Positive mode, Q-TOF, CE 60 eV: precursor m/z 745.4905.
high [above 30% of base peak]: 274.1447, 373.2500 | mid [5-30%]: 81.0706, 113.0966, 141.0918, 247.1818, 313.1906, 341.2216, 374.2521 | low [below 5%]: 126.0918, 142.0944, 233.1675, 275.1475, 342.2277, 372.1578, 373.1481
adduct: [2M+H]+
neutral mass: 372.2413
formula: C22H32N2O3
fragments: 373.2500 C22H33N2O3+; 341.2216 C21H29N2O2+; 274.1447 C16H20NO3+
smiles: COCCC1(C(=O)Nc2ccc(C(=O)N3CCCCC3C)cc2C)CCC1
